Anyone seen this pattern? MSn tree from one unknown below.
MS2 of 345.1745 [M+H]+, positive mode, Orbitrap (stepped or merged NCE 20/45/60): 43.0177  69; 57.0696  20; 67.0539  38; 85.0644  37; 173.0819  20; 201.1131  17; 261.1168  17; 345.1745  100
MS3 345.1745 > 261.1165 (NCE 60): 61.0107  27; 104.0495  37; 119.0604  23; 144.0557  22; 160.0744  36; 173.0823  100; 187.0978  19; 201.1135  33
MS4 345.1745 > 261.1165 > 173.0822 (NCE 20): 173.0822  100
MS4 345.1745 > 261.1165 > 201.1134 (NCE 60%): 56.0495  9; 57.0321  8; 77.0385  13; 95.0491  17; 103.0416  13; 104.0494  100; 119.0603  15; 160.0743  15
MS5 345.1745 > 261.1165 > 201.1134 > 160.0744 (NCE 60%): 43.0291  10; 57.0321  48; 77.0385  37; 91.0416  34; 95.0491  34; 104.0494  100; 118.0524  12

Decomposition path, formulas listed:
C18H25N4OS+ -(C5H8O)-> C13H17N4S+ -(C4H8S)-> C9H9N4+
C18H25N4OS+ -(C5H8O)-> C13H17N4S+ -(C2H4S)-> C11H13N4+ -(C3H5)-> C8H8N4+
- What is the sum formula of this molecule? C18H24N4OS
- Annotated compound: 2-methyl-4-{4-[(oxolan-2-yl)methyl]-5-phenyl-4H-1,2,4-triazol-3-yl}thiomorpholine
- Annotated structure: CC1CN(c2nnc(-c3ccccc3)n2CC2CCCO2)CCS1
